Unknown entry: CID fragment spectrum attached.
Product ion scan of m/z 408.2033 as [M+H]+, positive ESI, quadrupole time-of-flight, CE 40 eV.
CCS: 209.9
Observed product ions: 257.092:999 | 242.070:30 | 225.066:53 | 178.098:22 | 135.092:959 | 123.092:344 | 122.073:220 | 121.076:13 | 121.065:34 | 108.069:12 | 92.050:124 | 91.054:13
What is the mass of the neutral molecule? 407.1957. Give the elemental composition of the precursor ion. C22H26N5O3+. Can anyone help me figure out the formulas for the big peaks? 257.092 C14H13N2O3+; 135.092 C8H11N2+; 123.092 C7H11N2+. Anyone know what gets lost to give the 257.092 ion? C8H13N3. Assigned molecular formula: C22H25N5O3. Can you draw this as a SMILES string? COc1cc(C)ccc1Oc1ccc(NC(=O)NCc2cccnc2N(C)C)cn1.
